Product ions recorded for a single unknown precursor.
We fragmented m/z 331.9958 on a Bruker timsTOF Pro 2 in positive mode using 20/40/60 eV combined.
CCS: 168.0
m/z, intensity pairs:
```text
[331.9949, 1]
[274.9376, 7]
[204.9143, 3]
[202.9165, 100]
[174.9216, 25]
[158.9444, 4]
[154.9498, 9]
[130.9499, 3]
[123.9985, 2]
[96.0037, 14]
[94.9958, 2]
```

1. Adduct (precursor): [M+H]+
2. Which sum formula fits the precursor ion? C12H15BrNO3S+
3. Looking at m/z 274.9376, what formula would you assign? C9H8BrO3S+
4. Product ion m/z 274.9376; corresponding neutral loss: C3H7N
5. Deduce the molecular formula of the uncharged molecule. C12H14BrNO3S
6. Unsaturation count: 6
7. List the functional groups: amide, benzene ring, aryl bromide
8. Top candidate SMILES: O=C(CCS(=O)(=O)c1cccc(Br)c1)NC1CC1
